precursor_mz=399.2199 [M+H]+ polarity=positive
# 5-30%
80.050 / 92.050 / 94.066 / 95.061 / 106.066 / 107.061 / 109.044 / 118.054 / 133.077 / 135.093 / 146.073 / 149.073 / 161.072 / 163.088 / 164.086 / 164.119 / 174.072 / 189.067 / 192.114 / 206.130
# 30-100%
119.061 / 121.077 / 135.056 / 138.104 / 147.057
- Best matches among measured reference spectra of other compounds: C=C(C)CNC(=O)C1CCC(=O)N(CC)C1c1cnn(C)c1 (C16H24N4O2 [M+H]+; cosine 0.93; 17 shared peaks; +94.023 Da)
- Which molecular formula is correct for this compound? C22H27FN4O2
- Structural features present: amide, lactam, benzene ring, pyrazole, aryl fluoride
- 2D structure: CCN1C(=O)CCC(C(=O)N2CCc3cc(F)cc(C)c3C2)C1c1cnn(C)c1
- Instrument: Bruker timsTOF Pro 2
- Collision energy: 60 eV
- CCS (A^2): 197.7
